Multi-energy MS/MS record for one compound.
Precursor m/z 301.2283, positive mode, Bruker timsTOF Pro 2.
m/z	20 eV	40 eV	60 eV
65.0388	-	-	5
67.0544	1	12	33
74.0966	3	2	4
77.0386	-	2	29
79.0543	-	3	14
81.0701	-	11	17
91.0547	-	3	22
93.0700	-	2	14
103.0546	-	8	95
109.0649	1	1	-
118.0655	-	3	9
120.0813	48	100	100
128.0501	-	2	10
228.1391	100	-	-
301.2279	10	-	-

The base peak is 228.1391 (C15H18NO+) when the collision energy is low and 120.0813 (C8H10N+) when it is high.
1. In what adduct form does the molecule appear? [M+H]+
2. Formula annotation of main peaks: 228.1391 C15H18NO+; 120.0813 C8H10N+; 103.0546 C8H7+; 93.0700 C7H9+; 91.0547 C7H7+; 81.0701 C6H9+; 79.0543 C6H7+; 77.0386 C6H5+
3. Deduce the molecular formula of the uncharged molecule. C19H28N2O
4. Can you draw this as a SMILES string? CCN(CC)C(CNC(=O)CC1C=CCC1)c1ccccc1
5. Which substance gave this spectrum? 2-(cyclopent-2-en-1-yl)-N-[2-(diethylamino)-2-phenylethyl]acetamide
